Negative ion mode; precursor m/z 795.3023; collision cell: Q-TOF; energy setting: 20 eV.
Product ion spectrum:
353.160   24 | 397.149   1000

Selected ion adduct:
[2M-H]-
Formula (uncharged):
C21H20F2N4O2
